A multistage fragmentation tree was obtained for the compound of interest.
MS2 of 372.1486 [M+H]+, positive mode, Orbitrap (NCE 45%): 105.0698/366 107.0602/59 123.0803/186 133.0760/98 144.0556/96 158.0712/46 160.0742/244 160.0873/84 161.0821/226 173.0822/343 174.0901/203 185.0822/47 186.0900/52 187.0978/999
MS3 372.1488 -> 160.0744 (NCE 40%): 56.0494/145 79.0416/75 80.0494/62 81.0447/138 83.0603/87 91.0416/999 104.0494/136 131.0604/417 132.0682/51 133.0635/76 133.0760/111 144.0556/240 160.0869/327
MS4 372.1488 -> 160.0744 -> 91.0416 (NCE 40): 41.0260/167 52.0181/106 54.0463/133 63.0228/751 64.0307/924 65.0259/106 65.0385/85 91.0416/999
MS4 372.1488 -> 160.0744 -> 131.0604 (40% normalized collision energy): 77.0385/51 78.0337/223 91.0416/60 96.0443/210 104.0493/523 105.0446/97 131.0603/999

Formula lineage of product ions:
C18H22N5O2S+ -(C10H14NO2S)-> C8H8N4+ -(HN2)-> C8H7N2+
Formula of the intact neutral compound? C18H21N5O2S
Structure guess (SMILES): c1c(C)ccc(C)c1S(=O)(=O)NCCNc1ccc(-n2cccc2)nn1
